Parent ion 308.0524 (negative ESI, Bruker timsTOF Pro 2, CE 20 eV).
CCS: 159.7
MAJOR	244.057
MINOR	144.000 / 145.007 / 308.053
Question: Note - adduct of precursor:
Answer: [M-H]-
Question: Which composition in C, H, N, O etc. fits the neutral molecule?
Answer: C10H13F2N3O4S
Question: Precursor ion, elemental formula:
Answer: C10H12F2N3O4S-
Question: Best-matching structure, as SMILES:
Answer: Cc1[nH]ncc1S(=O)(=O)N1CCC(C(=O)O)C(F)(F)C1
Question: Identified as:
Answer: 3,3-difluoro-1-[(5-methyl-1H-pyrazol-4-yl)sulfonyl]piperidine-4-carboxylic acid
